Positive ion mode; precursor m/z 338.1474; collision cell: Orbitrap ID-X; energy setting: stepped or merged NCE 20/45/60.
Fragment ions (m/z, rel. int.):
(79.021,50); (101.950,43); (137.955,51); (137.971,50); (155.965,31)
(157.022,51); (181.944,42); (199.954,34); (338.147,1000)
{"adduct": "[M+Na]+", "neutral_mass": "315.1583", "formula": "C17H21N3O3"}
